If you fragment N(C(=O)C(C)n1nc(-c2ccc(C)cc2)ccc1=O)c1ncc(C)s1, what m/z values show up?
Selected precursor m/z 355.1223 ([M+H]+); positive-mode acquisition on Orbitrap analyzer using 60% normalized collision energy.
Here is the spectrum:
96.0440, 4%
115.0321, 23% [C4H7N2S+]
118.0648, 4%
144.0804, 7%
168.0806, 6%
172.0755, 7%
185.1072, 16% [C12H13N2+]
186.0911, 4%
187.0863, 6% [C11H11N2O+]
196.0754, 8% [C13H10NO+]
198.0785, 8% [C12H10N2O+]
213.1021, 100% [C13H13N2O+]
